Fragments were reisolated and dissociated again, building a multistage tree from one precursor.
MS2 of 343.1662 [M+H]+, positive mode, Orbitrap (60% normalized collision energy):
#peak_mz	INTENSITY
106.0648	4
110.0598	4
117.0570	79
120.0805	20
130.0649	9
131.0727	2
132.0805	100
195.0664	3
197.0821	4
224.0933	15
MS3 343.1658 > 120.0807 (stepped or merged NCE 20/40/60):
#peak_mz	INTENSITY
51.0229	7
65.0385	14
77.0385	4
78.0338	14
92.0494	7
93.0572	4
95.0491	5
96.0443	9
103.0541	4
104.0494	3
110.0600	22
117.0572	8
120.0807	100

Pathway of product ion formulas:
C20H19N6+ -(C12H9N5)-> C8H10N+
{"formula": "C20H18N6", "smiles": "c1ccc(-n2ncc3c(N4CCC(c5ccccn5)C4)ncnc32)cc1"}
